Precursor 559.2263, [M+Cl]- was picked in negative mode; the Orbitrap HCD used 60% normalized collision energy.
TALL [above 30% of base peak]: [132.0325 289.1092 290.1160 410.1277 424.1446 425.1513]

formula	C27H36N6O3S
groups	tertiary amine, aniline nitrogen, sulfonamide, benzene ring, pyrrolidine, pyrimidine
smiles	Cc1cnc(Nc2ccc(OCCN3CCCC3)cc2)nc1Nc1cccc(S(=O)(=O)NC(C)(C)C)c1
name	Fedratinib
